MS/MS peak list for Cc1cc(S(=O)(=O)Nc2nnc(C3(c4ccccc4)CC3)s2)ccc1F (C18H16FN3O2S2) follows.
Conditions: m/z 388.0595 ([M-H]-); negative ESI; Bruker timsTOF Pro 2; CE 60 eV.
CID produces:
103.9678|16
109.0450|15 C7H6F-
125.0408|4
149.0519|25
173.0077|16 C7H6FO2S-
213.0145|100
